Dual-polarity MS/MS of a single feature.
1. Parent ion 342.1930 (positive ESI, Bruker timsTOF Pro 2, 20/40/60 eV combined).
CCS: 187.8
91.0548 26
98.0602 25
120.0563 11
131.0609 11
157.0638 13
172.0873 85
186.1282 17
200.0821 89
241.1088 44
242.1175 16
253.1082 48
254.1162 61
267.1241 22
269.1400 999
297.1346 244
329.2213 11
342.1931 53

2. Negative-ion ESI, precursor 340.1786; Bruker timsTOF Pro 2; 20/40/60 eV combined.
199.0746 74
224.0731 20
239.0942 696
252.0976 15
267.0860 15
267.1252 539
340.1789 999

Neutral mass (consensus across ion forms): 341.1857 from 342.1930 as [M+H]+, 341.1859 from 340.1786 as [M-H]-
{"formula": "C18H23N5O2", "fragments": "from the [M-H]- precursor, 267.1252 C15H15N4O-, 239.0942 C13H11N4O-", "smiles": "C1CCN(c2ccc(-c3nc(CC)cc(=O)[nH]3)cn2)C1C(=O)N(C)C", "name": "1-[5-(4-ethyl-6-oxo-1,6-dihydropyrimidin-2-yl)pyridin-2-yl]-N,N-dimethylpyrrolidine-2-carboxamide"}
